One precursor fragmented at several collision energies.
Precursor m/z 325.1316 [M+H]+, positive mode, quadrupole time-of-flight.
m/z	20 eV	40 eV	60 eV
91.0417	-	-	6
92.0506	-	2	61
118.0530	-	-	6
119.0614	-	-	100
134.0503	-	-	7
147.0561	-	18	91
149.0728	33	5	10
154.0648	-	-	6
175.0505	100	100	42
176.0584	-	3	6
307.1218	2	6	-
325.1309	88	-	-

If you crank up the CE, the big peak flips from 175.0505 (C9H7N2O2+) to 119.0614 (C7H7N2+).
What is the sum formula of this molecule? C17H16N4O3. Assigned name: N-(3-acetamidophenyl)-1-methyl-2-oxo-2,3-dihydro-1H-1,3-benzodiazole-5-carboxamide. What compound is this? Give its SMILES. CC(=O)Nc1cccc(NC(=O)c2ccc3c(c2)[nH]c(=O)n3C)c1.
